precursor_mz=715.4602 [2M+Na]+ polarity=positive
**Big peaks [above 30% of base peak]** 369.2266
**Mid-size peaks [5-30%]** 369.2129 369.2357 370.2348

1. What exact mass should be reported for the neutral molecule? 346.2369
2. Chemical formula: C19H30N4O2
3. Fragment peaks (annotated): 369.2266 C19H30N4NaO2+
4. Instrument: Bruker timsTOF Pro 2
5. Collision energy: 20 eV
6. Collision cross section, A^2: 291.7
